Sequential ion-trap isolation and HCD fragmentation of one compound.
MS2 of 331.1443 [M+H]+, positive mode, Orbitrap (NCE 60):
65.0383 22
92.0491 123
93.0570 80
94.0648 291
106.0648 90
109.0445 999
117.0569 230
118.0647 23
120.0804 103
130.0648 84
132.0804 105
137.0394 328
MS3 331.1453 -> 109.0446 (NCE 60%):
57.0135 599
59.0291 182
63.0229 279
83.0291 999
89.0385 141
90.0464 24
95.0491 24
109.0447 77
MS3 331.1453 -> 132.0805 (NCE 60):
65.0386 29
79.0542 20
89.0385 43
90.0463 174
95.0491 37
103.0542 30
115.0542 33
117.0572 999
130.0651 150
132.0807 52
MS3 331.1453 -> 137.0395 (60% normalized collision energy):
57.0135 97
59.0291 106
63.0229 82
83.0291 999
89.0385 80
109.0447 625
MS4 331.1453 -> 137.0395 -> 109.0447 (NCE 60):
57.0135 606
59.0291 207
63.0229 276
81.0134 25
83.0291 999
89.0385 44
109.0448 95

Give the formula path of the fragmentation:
C18H20FN2O3+ -(C11H14N2O3)-> C7H6F+
C18H20FN2O3+ -(C9H10FNO3)-> C9H10N+
C18H20FN2O3+ -(C10H14N2O2)-> C8H6FO+ -(CO)-> C7H6F+
Determine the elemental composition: C18H19FN2O3
Predicted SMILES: O=C(NCC(CO)Cc1cccnc1)C1Cc2cc(F)ccc2O1
